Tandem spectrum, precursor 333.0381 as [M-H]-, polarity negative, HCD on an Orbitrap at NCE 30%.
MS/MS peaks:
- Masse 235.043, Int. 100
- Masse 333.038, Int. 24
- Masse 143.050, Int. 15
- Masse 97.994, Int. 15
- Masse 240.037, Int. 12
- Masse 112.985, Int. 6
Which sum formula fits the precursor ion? C15H13N2O3S2-
Formula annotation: C15H14N2O3S2
Calculate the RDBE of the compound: 10
Q: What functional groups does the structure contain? sulfone; benzene ring; thiophene; pyrimidine
Which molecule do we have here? 5,6-dimethyl-2-[(phenylsulfonyl)methyl]thieno[2,3-d]pyrimidin-4(3H)-one
Please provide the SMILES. Cc1sc2nc(CS(=O)(=O)c3ccccc3)[nH]c(=O)c2c1C
